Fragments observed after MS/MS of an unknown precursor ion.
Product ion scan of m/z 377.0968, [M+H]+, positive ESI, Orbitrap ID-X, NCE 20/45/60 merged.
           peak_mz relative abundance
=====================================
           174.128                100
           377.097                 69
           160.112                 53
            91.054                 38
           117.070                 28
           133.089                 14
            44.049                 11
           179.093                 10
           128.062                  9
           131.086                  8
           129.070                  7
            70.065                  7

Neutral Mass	376.0899
Precursor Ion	C17H22BrN4O+
Fragments	174.128 C12H16N+, 160.112 C11H14N+, 91.054 C7H7+
Diagnostic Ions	91.054 = benzyl/tropylium
Formula	C17H21BrN4O
Rdbe	9
Class	Piperidines / Phenylpiperidines
Groups	tertiary amine, aniline nitrogen, benzene ring, piperidine, aryl bromide
Smiles	CN1CC(Nc2cnn(C)c(=O)c2Br)CC(c2ccccc2)C1
